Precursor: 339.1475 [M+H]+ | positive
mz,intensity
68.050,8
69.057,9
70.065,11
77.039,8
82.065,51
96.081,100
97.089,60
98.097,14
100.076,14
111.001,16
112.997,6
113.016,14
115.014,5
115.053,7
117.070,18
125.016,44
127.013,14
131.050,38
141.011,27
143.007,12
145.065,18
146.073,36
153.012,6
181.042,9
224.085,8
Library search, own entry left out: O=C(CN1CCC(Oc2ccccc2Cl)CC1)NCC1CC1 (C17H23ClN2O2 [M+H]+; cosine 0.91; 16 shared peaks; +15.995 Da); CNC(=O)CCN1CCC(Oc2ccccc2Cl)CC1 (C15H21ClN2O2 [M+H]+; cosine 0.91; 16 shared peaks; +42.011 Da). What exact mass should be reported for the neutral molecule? 338.1397. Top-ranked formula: C17H23ClN2O3. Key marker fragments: 125.016 = chlorobenzyl; 100.076 = methylene-morpholinium. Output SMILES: O=C(CN1CCC(Oc2ccccc2Cl)CC1)N1CCOCC1. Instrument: Bruker timsTOF Pro 2. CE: 60 eV. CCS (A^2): 182.9.
